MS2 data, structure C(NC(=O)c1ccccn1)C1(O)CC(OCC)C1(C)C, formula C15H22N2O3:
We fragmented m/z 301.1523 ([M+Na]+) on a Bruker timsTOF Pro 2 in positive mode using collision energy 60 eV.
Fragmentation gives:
(97.0499,378)(C3H8NNaO+) (97.0530,554)(C5H7NO+) (98.0833,406) (139.0997,1000)(C8H13NO+)
CCS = 175.5
